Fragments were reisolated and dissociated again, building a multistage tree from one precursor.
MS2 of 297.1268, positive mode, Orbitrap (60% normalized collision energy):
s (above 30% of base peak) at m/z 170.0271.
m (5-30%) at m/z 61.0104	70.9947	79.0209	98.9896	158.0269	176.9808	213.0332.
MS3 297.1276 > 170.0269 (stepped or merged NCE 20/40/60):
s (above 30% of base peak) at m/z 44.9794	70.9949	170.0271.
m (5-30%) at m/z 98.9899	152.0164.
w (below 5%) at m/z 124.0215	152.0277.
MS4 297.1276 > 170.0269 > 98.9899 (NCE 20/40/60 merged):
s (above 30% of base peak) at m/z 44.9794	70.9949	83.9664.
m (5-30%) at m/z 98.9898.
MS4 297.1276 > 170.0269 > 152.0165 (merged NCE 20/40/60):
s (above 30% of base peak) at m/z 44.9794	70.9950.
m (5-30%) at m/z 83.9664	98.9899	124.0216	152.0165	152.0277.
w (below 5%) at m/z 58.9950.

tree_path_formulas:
C14H21N2O3S+ -(C7H13NO)-> C7H8NO2S+ -(H2O)-> C7H6NOS+
ADDUCT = [M+H]+
FORMULA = C14H20N2O3S
SMILES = COC(=O)c1nc(CCNC(=O)C(C)C2CC2)sc1C
NAME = methyl 2-[2-(2-cyclopropylpropanamido)ethyl]-5-methyl-1,3-thiazole-4-carboxylate
